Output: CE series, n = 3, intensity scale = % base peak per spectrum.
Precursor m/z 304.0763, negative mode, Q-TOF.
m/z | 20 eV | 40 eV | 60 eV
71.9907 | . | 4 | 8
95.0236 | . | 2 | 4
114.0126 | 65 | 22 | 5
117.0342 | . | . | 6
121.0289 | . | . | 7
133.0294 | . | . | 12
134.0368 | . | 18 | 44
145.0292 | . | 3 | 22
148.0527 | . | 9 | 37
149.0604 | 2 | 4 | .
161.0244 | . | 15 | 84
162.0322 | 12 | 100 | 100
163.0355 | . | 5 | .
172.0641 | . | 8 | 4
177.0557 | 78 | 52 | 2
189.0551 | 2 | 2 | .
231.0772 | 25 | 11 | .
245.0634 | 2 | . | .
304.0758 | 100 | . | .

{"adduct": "[M-H]-", "fragments": "177.0557 C10H9O3-, 145.0292 C9H5O2-, 133.0294 C8H5O2-, 114.0126 C3H4N3S-", "formula": "C14H15N3O3S", "name": "6-methoxy-N-(3-methyl-1,2,4-thiadiazol-5-yl)-3,4-dihydro-2H-1-benzopyran-3-carboxamide", "smiles": "COc1ccc2c(c1)CC(C(=O)Nc1nc(C)ns1)CO2"}
